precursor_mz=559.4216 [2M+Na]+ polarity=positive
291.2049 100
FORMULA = C15H28N2O2
INSTRUMENT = Bruker timsTOF Pro 2
COLLISION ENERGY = stepped 20/40/60 eV
CCS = 248.7
